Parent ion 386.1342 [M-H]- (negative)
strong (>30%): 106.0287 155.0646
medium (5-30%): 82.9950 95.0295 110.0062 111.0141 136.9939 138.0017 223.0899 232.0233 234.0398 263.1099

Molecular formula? C20H22FN3O2S. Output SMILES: Cc1cc(NC(=O)c2cccc(F)c2)sc1C(=O)N1CC2CN(C)CC2C1. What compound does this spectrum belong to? N-{5-[(3aR,6aS)-5-methyl-octahydropyrrolo[3,4-c]pyrrole-2-carbonyl]-4-methylthiophen-2-yl}-3-fluorobenzamide. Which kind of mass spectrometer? Bruker timsTOF Pro 2. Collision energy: 60 eV. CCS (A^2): 199.5.
